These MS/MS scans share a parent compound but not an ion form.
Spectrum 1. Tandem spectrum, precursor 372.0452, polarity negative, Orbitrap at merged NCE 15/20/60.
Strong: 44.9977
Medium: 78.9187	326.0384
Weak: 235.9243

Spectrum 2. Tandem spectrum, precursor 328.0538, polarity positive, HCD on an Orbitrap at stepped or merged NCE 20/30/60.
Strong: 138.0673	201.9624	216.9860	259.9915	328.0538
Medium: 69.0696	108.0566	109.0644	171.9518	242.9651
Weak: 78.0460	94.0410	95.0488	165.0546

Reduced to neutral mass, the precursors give 327.0470 from 372.0452 as [M+HCOO]-; 327.0465 from 328.0538 as [M+H]+.
{"formula": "C14H18BrNO3", "fragments": "from the [M+HCOO]- precursor, 326.0384 C14H17BrNO3-, 78.9187 Br-", "smiles": "COc1cc(C(=O)NC2CCCC2)cc(OC)c1Br", "name": "4-bromo-N-cyclopentyl-3,5-dimethoxybenzamide"}
